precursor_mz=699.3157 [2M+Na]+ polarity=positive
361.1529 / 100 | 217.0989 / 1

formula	C20H22N2O3
fragments	361.1529 C20H22N2NaO3+
groups	amide, lactam, benzene ring, furan
smiles	C1CCN(C(=O)c2ccoc2C2CC2)C(Cc2ccccc2)C(=O)N1
instrument	Bruker timsTOF Pro 2
collision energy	60 eV
ccs	250.2
